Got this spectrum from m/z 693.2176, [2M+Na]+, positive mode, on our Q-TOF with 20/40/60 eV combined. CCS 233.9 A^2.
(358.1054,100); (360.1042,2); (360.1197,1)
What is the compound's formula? C15H17F4NO3.
